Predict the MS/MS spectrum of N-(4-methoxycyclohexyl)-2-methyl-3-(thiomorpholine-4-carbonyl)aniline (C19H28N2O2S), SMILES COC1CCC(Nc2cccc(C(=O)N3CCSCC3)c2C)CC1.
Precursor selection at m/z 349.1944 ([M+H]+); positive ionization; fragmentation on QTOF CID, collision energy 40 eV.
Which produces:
246.1496:15[C15H20NO2+] 237.1064:20[C12H17N2OS+] 214.1237:5[C14H16NO+] 186.1285:7[C13H16N+] 134.0606:100[C8H8NO+] 106.0657:21[C7H8N+] 81.0703:22[C6H9+] 79.0547:7[C6H7+]
CCS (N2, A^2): 190.8
